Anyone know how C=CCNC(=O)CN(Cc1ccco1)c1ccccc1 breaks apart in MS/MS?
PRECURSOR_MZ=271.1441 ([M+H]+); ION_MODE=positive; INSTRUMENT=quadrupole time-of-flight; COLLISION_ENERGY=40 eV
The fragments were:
81.034 156
106.066 256
130.066 999
143.073 186
144.081 741
167.073 171
168.081 372
